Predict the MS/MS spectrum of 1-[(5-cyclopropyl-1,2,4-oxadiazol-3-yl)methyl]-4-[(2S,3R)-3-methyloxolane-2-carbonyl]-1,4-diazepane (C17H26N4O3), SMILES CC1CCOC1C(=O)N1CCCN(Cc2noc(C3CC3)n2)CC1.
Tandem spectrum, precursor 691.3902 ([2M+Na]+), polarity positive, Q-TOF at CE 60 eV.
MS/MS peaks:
m_z = [85.0652, 112.1004, 113.1081, 170.1187, 182.1186, 197.1655, 225.1610, 272.1381, 330.1780, 357.1892]
i = [7, 4, 21, 7, 51, 9, 100, 3, 6, 9]
label = ["C5H9O+", "C6H12N2+", "C6H13N2+", "C9H16NO2+", "C10H16NO2+", "C11H21N2O+", "", "C13H19N3NaO2+", "", "C17H26N4NaO3+"]
CCS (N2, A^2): 251.7
